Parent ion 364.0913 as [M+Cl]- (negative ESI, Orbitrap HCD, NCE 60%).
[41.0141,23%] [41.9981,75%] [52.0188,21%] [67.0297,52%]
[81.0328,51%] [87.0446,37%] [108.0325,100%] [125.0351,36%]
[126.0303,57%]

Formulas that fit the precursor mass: C13H19N3O7 (-1.2 ppm), C12H22F3N3S2 (+3.6 ppm), C17H16F5N (+4.9 ppm); 26 CHNOPSFCl formulas within 5 ppm
Which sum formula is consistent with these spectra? C13H19N3O7
Give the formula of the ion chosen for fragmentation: C13H19ClN3O7-
What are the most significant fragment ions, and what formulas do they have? 126.0303 C4H4N3O2-; 67.0297 C3H3N2-; 41.9981 CNO-
Which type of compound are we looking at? Nucleosides, nucleotides, and analogues / Pyrimidine nucleosides
Identify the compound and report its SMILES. CC(C)C(=O)OCC1OC(n2ccc(NO)nc2=O)C(O)C1O
